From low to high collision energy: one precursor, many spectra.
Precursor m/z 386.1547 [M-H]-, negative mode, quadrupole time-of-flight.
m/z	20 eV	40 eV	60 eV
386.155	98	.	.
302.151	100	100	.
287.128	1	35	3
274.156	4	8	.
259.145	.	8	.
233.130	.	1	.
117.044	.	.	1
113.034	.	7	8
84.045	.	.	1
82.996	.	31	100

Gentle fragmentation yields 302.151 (C16H20N3O3-) as the main ion, while stronger fragmentation makes 82.996 (C4H3S-) the main ion.
1. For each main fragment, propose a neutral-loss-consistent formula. 302.151 C16H20N3O3-, 287.128 C15H17N3O3-, 82.996 C4H3S-
2. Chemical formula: C20H25N3O3S
3. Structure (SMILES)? COc1ccccc1N1CCC(NC(=O)C(C)NC(=O)c2cccs2)CC1
